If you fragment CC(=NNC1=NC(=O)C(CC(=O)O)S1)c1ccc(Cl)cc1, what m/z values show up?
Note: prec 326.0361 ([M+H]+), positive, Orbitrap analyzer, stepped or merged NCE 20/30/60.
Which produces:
111.0439 (3)  129.0101 (30)  139.0057 (44)  152.0261 (100)[C8H7ClN+]  266.0148 (3)[C11H9ClN3OS+]  280.0310 (5)[C12H11ClN3OS+]  308.0257 (12)[C13H11ClN3O2S+]  326.0361 (55)[C13H13ClN3O3S+]
